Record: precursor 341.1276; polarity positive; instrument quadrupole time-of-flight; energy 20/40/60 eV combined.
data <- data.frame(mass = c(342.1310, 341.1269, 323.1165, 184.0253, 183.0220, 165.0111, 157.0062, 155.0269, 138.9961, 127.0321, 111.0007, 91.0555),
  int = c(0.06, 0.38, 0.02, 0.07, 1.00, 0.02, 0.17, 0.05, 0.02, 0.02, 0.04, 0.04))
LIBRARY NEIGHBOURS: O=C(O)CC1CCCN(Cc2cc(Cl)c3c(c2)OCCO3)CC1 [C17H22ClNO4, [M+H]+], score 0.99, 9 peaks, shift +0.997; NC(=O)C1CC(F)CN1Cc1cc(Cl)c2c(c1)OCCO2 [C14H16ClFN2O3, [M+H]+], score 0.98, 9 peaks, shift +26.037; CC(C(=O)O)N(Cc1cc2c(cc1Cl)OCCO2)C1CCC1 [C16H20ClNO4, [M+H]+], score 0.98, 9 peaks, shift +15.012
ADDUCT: [M+H]+
NEUTRAL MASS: 340.1190
FORMULA: C16H21ClN2O4
PRECURSOR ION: C16H22ClN2O4+
GROUPS: amide; alcohol; tertiary amine; benzene ring; piperidine; aryl chloride
SMILES: NC(=O)CC1(O)CCCN(Cc2cc3c(cc2Cl)OCCO3)C1
